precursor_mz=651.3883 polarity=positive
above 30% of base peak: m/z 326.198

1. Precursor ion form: [2M+H]+
2. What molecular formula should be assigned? C18H23N5O
3. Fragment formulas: 326.198 C18H24N5O+
4. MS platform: Bruker timsTOF Pro 2
5. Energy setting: 20 eV
6. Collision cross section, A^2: 258.6
